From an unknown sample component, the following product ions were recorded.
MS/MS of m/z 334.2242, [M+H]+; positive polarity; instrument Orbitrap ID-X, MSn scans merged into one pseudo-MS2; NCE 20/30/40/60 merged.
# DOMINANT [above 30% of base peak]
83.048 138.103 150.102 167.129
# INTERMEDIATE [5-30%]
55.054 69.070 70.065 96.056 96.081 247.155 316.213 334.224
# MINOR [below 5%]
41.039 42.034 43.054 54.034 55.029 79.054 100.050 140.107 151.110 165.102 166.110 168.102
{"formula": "C17H27N5O2", "groups": "amide; pyrrolidine", "smiles": "CCCC(=O)N1CCCC1C(=O)NCc1nnc2n1CCCCC2"}
